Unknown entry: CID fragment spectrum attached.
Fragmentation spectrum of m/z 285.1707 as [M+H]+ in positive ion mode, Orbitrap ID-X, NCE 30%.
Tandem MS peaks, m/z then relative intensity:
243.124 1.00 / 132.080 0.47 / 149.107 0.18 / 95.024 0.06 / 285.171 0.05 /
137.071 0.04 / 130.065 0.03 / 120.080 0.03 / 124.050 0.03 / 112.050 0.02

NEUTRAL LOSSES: C3H6 (propene) to 243.124
FORMULA: C16H20N4O
SMILES: CC(C)n1nccc1C(=O)N1CCCC1c1cccnc1
